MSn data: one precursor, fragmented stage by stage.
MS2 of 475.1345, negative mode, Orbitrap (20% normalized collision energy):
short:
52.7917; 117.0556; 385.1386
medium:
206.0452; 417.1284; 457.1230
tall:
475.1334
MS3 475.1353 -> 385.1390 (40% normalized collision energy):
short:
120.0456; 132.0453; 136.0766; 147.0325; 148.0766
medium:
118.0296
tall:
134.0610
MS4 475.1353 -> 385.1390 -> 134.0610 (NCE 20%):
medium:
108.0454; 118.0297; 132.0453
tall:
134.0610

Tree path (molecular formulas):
C22H23N2O10- -(C2H2O4)-> C20H21N2O6- -(C12H13NO5)-> C8H8NO-
Question: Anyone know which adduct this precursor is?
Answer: [M-H]-
Question: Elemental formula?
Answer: C22H24N2O10
Question: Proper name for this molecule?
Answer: BAPTA
Question: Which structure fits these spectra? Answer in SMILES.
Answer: O=C(O)CN(CC(=O)O)c1ccccc1OCCOc1ccccc1N(CC(=O)O)CC(=O)O
